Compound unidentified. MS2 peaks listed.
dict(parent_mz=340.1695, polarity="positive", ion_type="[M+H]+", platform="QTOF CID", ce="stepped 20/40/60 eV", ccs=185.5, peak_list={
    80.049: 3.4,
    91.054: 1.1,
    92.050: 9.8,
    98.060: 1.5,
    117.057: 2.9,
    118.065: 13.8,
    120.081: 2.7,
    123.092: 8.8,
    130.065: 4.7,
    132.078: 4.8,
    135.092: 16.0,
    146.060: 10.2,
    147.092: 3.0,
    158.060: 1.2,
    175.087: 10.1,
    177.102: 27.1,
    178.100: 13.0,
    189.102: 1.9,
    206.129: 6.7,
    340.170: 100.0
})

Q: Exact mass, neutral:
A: 339.1617
Q: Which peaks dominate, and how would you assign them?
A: 206.129 C11H16N3O+; 177.102 C10H13N2O+; 175.087 C10H11N2O+; 146.060 C9H8NO+; 135.092 C8H11N2+; 123.092 C7H11N2+; 118.065 C8H8N+; 92.050 C6H6N+
Q: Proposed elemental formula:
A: C16H25N3O3S
Q: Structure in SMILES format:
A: CC(C)(C)CS(=O)(=O)NCC1CC(=O)N(C)C1c1cccnc1
